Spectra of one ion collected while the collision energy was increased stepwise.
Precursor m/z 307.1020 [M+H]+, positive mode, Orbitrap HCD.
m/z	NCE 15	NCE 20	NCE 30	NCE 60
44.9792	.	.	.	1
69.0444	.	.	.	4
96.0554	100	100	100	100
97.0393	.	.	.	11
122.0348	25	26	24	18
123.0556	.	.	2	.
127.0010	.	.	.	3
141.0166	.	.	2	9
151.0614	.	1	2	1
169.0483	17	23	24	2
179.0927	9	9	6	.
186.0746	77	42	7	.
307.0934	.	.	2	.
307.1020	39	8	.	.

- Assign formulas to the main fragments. 186.0746 C9H13FNS+; 169.0483 C9H10FS+; 122.0348 C5H4N3O+; 97.0393 C4H5N2O+; 96.0554 C4H6N3+
- Candidate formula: C14H15FN4OS
- What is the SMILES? c1(SCCCNC(=O)Nc2ncccn2)ccc(F)cc1
